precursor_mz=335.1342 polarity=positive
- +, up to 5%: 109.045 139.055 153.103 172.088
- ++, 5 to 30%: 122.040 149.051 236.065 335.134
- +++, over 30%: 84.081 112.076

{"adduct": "[M+H]+", "neutral_mass": "334.1264", "formula": "C16H19FN4OS", "groups": "lactam; thioether; benzene ring; aryl fluoride", "smiles": "CCn1c(SCN2CCCCC2=O)nnc1-c1ccc(F)cc1", "instrument": "Bruker timsTOF Pro 2", "collision_energy": "stepped 20/40/60 eV", "ccs": "175.9"}
